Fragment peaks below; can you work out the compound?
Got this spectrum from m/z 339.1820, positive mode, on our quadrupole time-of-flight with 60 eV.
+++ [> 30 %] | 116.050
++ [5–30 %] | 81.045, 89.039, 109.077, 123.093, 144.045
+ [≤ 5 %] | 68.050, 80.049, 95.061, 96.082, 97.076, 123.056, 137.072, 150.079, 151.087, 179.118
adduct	[M+H]+
neutral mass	338.1743
precursor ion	C19H23N4O2+
fragments	144.045 C9H6NO+, 116.050 C8H6N+, 109.077 C6H9N2+
formula	C19H22N4O2
rdbe	11
name	N-[(2R,3S)-2-(1-ethyl-1H-pyrazol-4-yl)oxan-3-yl]-1H-indole-7-carboxamide
smiles	CCn1cc(C2OCCCC2NC(=O)c2cccc3cc[nH]c23)cn1
